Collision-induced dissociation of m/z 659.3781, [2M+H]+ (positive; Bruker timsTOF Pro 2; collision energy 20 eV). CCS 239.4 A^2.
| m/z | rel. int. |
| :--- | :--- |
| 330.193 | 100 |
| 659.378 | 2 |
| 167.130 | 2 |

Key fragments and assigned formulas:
330.193 C17H24N5O2+
Give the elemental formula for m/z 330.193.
C17H24N5O2+
Give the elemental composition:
C17H23N5O2
rdbe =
9
Substructures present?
phenol; urea; benzene ring
Give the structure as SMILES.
CC(NC(=O)NC(C)c1nnc2n1CCCC2)c1cccc(O)c1
